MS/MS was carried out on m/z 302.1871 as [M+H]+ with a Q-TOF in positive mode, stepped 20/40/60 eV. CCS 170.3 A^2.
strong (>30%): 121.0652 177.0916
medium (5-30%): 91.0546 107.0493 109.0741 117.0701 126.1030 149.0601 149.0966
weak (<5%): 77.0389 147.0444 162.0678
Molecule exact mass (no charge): 301.1790. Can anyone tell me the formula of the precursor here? C17H24N3O2+. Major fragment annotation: 177.0916 C11H13O2+, 149.0601 C9H9O2+, 126.1030 C6H12N3+, 121.0652 C8H9O+, 91.0546 C7H7+. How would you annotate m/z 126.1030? C6H12N3+. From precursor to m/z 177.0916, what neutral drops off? C6H11N3. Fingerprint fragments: 91.0546 = benzyl/tropylium; 77.0389 = phenyl. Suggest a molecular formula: C17H23N3O2. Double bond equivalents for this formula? 8. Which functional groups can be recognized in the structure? methoxy; secondary amine; benzene ring; pyrazole. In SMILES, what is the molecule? COc1ccc2c(c1)C(NCCCn1cccn1)CCCO2. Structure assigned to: 7-methoxy-N-[3-(1H-pyrazol-1-yl)propyl]-2,3,4,5-tetrahydro-1-benzoxepin-5-amine.
